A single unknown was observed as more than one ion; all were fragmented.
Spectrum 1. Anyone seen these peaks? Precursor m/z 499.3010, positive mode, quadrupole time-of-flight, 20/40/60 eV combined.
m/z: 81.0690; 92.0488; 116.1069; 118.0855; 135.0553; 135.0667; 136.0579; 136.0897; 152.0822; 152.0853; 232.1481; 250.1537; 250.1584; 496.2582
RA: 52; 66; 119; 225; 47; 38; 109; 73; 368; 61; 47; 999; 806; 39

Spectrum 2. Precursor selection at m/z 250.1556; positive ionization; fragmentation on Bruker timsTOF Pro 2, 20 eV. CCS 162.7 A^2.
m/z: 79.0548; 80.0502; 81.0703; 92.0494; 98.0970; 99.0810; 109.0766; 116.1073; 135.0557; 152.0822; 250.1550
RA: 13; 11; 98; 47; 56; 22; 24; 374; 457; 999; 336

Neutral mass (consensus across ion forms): 249.1469 from 499.3010 as [2M+H]+; 249.1483 from 250.1556 as [M+H]+
formula: C13H19N3O2
fragments: from the [2M+H]+ precursor, 250.1537 C13H20N3O2+; 152.0822 C7H10N3O+; 116.1069 C6H14NO+; 92.0488 C6H6N+; 81.0690 C6H9+
smiles: O=C(NCc1cccnc1)NC1(CO)CCCC1
